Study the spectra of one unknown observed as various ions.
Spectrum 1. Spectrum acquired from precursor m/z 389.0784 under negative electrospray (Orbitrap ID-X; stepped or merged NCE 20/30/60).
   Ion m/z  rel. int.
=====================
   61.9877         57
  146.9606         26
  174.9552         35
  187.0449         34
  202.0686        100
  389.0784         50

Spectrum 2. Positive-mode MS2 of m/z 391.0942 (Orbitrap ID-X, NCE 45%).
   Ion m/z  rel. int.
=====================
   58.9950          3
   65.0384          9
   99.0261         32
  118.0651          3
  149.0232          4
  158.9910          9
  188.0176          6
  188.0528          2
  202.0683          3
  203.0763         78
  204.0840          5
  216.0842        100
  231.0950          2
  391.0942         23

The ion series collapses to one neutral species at 390.0857 from 389.0784 as [M-H]-; 390.0869 from 391.0942 as [M+H]+.
formula	C19H19FN2O2S2
smiles	Cc1cccc(-c2nc(C)c(CCNS(=O)(=O)c3ccccc3F)s2)c1
